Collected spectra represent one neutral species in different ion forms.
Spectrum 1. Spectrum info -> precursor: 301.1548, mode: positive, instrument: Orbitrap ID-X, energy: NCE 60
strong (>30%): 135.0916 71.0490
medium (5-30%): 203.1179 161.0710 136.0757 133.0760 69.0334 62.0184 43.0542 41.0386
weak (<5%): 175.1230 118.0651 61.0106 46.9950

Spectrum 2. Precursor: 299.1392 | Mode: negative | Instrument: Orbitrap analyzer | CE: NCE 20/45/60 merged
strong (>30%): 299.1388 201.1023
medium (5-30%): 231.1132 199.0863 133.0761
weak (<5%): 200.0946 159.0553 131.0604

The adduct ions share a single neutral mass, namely 300.1475 from 301.1548 as [M+H]+, 300.1465 from 299.1392 as [M-H]-.
Deduce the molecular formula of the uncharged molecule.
C17H20N2O3
Dominant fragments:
from the [M+H]+ precursor, 203.1179 C12H15N2O+, 161.0710 C9H9N2O+, 135.0916 C8H11N2+, 71.0490 C4H7O+, 69.0334 C4H5O+
Proposed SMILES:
O=C(Nc1ccc2c(c1)N(C(=O)C1CCCO1)CC2)C1CC1
